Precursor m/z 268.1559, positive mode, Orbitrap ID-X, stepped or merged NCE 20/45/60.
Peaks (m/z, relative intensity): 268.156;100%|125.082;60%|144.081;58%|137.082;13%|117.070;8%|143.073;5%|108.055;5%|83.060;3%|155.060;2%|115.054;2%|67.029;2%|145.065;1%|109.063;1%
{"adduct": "[M+H]+", "formula": "C15H17N5", "groups": "aniline nitrogen, benzene ring, indole, pyrimidine", "smiles": "Cc1cc(N)nc(NCCc2c[nH]c3ccccc23)n1"}
